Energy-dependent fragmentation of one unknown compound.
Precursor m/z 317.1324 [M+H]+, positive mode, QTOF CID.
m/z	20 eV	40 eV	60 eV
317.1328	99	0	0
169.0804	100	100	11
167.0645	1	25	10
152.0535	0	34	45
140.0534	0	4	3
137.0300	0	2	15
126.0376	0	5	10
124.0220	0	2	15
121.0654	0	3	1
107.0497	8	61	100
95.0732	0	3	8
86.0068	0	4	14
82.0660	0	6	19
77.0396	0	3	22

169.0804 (C8H13N2S+) rules the low-energy spectrum, and 107.0497 (C7H7O+) rules the high-energy one.
1. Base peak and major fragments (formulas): 169.0804 C8H13N2S+, 167.0645 C8H11N2S+, 152.0535 C8H10NS+, 137.0300 C7H7NS+, 124.0220 C6H6NS+, 107.0497 C7H7O+, 86.0068 C3H4NS+, 82.0660 C5H8N+
2. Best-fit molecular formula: C17H20N2O2S
3. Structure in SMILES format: O=C(CCc1ccc(O)cc1)N1CCC(c2nccs2)CC1
4. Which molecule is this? 3-(4-hydroxyphenyl)-1-[4-(1,3-thiazol-2-yl)piperidin-1-yl]propan-1-one
